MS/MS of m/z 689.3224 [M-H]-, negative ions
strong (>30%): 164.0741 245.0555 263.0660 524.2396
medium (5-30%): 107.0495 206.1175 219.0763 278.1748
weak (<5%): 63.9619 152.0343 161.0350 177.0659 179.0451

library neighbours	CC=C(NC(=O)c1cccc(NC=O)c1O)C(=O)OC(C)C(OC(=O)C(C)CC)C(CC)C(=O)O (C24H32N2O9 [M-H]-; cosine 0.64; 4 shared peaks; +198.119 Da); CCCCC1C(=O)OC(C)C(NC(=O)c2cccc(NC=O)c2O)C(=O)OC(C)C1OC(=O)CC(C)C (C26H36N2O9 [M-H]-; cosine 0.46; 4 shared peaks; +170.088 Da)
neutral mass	690.3299
formula	C34H50N4O9S
fragments	524.2396 C28H34N3O7-; 63.9619 O2S-
rdbe	12
class	Phenylpropanoids and polyketides > Macrolide lactams
smiles	CCN(CC)CCS(=O)(=O)C1CCN2C(=O)c3coc(n3)CC(=O)CC(O)C=C(C)C=CCNC(=O)C=CC(C)C(C(C)C)OC(=O)C12
name	Dalfopristin
instrument	Orbitrap ID-X
collision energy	NCE 20
